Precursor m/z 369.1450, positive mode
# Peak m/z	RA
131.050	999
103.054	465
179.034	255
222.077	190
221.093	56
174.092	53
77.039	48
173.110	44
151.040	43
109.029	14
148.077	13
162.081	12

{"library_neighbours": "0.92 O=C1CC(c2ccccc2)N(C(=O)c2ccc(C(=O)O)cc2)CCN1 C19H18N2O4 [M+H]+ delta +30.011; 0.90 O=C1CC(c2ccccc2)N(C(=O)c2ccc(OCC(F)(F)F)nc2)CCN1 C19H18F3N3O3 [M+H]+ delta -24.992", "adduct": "[M+H]+", "neutral_mass": "368.1372", "formula": "C20H20N2O5", "groups": "carboxylic acid, amide, lactam, benzene ring", "smiles": "O=C(O)COc1cccc(C(=O)N2CCNC(=O)CC2c2ccccc2)c1", "instrument": "Bruker timsTOF Pro 2", "collision_energy": "40 eV", "ccs": "199.4"}
